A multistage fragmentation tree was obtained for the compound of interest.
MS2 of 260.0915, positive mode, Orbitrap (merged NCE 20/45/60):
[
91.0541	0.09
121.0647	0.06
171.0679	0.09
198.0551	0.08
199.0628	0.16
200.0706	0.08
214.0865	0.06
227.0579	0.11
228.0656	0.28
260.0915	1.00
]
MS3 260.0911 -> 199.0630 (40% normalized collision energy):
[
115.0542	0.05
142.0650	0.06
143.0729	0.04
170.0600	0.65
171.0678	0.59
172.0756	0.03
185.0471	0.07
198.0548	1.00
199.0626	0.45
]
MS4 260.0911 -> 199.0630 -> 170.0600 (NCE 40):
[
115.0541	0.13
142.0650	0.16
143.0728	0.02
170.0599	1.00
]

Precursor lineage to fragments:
C14H14NO4+ -(C2H5O2)-> C12H9NO2+ -(CHO)-> C11H8NO+
1. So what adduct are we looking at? [M+H]+
2. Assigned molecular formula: C14H13NO4
3. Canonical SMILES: COc1ccc(C)cc1-n1cc(C(=O)O)ccc1=O
